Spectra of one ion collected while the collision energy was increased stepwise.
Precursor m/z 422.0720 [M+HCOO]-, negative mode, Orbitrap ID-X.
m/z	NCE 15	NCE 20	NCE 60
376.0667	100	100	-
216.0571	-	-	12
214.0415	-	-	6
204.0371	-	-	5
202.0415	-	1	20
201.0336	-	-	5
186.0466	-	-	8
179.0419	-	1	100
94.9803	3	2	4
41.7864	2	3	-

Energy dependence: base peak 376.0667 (C18H13ClF2N3O2-) at low CE -> 179.0419 (C9H5F2N2-) at high CE.
{"fragments": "376.0667 C18H13ClF2N3O2-; 179.0419 C9H5F2N2-", "formula": "C18H14ClF2N3O2", "smiles": "O=C(NCC(O)c1cccc(Cl)c1)c1cn[nH]c1-c1c(F)cccc1F"}
